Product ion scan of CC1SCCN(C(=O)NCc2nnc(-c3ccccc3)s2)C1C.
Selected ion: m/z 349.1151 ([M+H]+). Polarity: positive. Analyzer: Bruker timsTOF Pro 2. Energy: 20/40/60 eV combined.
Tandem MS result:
(76.0215,5)[C2H6NS+] (87.0262,19)[C4H7S+]
(102.0372,4)[C4H8NS+] (103.0544,6)
(104.0165,6)[C3H6NOS+] (115.0577,15)[C6H11S+]
(116.0553,3) (121.0109,73)
(123.0069,4) (132.0846,44)[C6H14NS+]
(158.0640,12)[C7H12NOS+] (175.0330,47)[C9H7N2S+]
(177.0294,3) (218.0388,100)[C10H8N3OS+]
(220.0354,6) (349.1143,7)[C16H21N4OS2+]
